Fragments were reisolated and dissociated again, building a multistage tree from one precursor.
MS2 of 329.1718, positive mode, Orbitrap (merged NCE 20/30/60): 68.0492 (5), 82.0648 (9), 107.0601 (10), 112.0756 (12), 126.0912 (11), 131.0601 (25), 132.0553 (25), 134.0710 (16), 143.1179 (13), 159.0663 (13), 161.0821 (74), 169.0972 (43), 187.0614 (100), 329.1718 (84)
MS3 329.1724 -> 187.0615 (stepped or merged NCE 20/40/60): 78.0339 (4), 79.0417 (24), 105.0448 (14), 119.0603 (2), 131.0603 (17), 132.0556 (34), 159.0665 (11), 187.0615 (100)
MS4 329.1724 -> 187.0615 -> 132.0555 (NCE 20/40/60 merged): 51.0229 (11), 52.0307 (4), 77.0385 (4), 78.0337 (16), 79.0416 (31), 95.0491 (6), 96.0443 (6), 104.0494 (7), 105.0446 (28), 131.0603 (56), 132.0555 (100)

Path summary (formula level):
C16H21N6O2+ -(C7H14N2O)-> C9H7N4O+ -(C2HNO)-> C7H6N3+
1. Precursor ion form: [M+H]+
2. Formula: C16H20N6O2
3. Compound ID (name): 3-[2-(1-methyl-5-oxopyrrolidin-3-yl)ethyl]-1-[1-(pyridin-4-yl)-1H-pyrazol-4-yl]urea
4. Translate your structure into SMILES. CN1CC(CCNC(=O)Nc2cnn(-c3ccncc3)c2)CC1=O
